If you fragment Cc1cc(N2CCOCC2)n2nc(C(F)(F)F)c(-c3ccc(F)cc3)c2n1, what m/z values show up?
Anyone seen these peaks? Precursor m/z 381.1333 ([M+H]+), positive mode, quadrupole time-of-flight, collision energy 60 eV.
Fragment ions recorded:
strong (>30%): 199.0676 200.0749 209.0328 214.0882 215.0922 226.0773 228.0939 240.0926 241.0964 250.0624 267.1038 277.0878
CCS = 186.4
